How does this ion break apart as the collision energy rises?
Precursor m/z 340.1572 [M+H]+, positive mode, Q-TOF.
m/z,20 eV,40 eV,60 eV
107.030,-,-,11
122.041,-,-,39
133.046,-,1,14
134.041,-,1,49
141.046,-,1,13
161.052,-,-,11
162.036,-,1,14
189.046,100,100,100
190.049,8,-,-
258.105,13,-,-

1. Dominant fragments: 258.105 C14H13FN3O+, 189.046 C10H6FN2O+, 161.052 C9H6FN2+
2. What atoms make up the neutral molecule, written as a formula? C18H18FN5O
3. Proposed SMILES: Cn1cc(C2CCCN2C(=O)c2cnn(-c3ccccc3F)c2)cn1
